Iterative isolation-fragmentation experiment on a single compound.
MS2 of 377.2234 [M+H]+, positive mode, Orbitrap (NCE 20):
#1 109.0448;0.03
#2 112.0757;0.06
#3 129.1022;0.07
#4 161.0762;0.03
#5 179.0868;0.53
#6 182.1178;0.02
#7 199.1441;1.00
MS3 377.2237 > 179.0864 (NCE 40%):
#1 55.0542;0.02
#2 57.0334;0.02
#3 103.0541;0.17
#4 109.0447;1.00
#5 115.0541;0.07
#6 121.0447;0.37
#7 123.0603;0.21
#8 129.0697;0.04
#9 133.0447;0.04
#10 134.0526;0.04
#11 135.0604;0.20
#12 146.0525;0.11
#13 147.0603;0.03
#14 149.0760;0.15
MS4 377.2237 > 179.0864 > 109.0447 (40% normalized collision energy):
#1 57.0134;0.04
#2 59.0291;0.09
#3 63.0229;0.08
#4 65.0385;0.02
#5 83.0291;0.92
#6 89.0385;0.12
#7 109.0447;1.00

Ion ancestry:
C21H30FN2O3+ -(C10H18N2O2)-> C11H12FO+ -(C4H6O)-> C7H6F+
Deduce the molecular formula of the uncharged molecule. C21H29FN2O3
Which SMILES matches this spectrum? c1(C2(NC(=O)C3CCN(C(=O)C(C)C)CC3)CCOCC2)ccc(F)cc1
